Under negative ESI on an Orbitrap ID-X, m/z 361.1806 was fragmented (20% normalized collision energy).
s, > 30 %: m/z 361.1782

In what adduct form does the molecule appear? [M+Cl]-
MolecularFormula: C19H26N4O
